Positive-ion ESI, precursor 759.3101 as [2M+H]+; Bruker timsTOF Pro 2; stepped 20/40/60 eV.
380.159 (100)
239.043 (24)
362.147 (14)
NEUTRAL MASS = 379.1508
FORMULA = C19H20F3N3O2
FRAGMENTS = 380.159 C19H21F3N3O2+, 362.147 C19H19F3N3O+, 239.043 C11H6F3N2O+
RDBE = 10
SMILES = O=C(c1ccc(-n2ccc(C(F)(F)F)n2)cc1)N1CC2CCC(O)CC2C1
